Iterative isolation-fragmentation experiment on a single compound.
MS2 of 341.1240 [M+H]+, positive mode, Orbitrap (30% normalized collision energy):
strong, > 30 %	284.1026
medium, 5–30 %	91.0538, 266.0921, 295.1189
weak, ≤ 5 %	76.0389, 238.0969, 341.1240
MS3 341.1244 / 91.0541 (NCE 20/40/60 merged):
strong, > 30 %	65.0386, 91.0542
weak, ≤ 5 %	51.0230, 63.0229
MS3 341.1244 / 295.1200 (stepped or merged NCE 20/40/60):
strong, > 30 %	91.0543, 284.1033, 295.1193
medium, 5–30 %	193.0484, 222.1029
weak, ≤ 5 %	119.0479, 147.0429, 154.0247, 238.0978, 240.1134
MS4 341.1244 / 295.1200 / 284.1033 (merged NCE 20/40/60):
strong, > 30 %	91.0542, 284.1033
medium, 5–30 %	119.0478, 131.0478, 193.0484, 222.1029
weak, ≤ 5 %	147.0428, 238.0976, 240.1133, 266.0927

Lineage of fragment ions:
C17H17N4O4+, minus C10H10N4O4 gives C7H7+
C17H17N4O4+, minus CH2O2 gives C16H15N4O2+
Best-fit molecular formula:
C17H16N4O4
Identify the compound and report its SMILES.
O=C(O)CNC(=O)c1c(=O)cc(CCc2ccccc2)n2[nH]cnc12
Can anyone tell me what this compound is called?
Enarodustat
